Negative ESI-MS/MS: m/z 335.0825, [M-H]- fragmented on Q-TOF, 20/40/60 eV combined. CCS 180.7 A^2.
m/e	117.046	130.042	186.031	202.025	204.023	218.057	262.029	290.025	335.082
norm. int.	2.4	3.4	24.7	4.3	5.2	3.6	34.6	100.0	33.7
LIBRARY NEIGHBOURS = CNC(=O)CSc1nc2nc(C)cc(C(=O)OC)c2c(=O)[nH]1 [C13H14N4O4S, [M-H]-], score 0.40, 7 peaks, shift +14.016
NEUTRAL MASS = 336.0892
CANDIDATE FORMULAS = C9H19F3N4O2S2 (-1.1 ppm), C15H17F4O2P (-1.3 ppm), C13H24Cl2F2OS (+1.4 ppm), C14H16N4O4S (+1.6 ppm), C11H14F6N2O3 (-3.2 ppm); 94 CHNOPSFCl formulas within 10 ppm
FORMULA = C14H16N4O4S
FRAGMENTS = 290.025 C12H8N3O4S-, 262.029 C11H8N3O3S-, 186.031 C9H4N3O2-
SMILES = COC(=O)c1cc(C)nc2nc(SCC(=O)N(C)C)[nH]c(=O)c12
